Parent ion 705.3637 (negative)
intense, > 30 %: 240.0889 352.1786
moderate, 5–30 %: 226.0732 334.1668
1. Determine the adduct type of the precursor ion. [2M-H]-
2. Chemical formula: C19H23N5O2
3. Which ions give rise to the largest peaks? 352.1786 C19H22N5O2-; 334.1668 C19H20N5O-; 240.0889 C12H10N5O-; 226.0732 C11H8N5O-
4. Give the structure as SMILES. C1(C(O)CNc2nc3c(cnn3-c3ccccc3)c(=O)[nH]2)CCCCC1
5. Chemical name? 6-[(2-cyclohexyl-2-hydroxyethyl)amino]-1-phenyl-1H,4H,5H-pyrazolo[3,4-d]pyrimidin-4-one
6. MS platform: Bruker timsTOF Pro 2
7. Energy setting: 60 eV
8. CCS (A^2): 272.4
